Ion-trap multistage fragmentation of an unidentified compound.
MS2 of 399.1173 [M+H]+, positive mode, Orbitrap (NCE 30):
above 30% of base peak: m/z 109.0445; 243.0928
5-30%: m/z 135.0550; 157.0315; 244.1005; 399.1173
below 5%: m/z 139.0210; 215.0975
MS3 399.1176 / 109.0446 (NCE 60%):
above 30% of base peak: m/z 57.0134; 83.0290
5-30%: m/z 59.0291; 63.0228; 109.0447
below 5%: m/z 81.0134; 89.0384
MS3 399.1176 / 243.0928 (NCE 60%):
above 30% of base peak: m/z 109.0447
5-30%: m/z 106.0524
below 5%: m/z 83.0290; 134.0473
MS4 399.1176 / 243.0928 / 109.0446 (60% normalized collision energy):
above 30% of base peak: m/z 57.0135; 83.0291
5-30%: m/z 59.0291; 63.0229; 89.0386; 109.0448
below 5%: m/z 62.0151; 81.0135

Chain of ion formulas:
C21H20FN2O3S+, minus C14H14N2O3S gives C7H6F+
C21H20FN2O3S+, minus C7H8O2S gives C14H12FN2O+, minus C7H6N2O gives C7H6F+
1. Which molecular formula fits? C21H19FN2O3S
2. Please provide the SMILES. Cc1ccc(S(=O)(=O)NN=Cc2ccc(OCc3ccccc3F)cc2)cc1
3. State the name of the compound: N'-{4-[(2-fluorobenzyl)oxy]benzylidene}-4-methylbenzenesulfonohydrazide
